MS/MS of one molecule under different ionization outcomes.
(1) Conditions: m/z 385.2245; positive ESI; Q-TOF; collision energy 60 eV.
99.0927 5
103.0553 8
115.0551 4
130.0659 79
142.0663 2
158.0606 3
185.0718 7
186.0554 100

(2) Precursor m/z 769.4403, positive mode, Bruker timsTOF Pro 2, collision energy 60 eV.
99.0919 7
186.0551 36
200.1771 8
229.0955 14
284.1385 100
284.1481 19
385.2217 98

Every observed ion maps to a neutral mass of 384.2172 from 385.2245 as [M+H]+, 384.2165 from 769.4403 as [2M+H]+.
1. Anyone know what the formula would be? C21H28N4O3
2. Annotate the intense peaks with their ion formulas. from the [M+H]+ precursor, 186.0554 C11H8NO2+, 185.0718 C11H9N2O+, 130.0659 C9H8N+, 99.0927 C5H11N2+
3. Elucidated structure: CCC(C)NC(=O)CN1CCN(C(=O)c2c(O)nc3ccccc3c2C)CC1
